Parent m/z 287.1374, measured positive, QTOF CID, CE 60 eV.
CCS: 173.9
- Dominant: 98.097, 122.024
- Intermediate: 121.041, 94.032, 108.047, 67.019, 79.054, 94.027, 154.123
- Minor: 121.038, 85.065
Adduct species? [M+Na]+. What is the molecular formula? C14H20N2O3. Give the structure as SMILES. COc1cccc(NC(=O)CNCC2CCCO2)c1. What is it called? N-(3-methoxyphenyl)-2-{[(oxolan-2-yl)methyl]amino}acetamide.
